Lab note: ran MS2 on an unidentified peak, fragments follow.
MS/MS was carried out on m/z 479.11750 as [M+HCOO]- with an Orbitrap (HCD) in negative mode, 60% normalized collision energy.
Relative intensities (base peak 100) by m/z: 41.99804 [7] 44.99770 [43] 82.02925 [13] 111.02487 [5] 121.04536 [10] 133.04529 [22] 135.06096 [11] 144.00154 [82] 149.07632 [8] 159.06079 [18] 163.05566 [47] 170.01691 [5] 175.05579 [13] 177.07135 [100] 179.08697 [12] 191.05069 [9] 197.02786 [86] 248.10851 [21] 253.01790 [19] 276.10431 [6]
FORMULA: C22H21ClF2N2O3
NAME: N-[1-(4-chloro-3-fluorophenyl)-2-oxopyrrolidin-3-yl]-4-(4-fluorophenyl)oxane-4-carboxamide
SMILES: O=C1C(NC(=O)C2(c3ccc(F)cc3)CCOCC2)CCN1c1ccc(Cl)c(F)c1
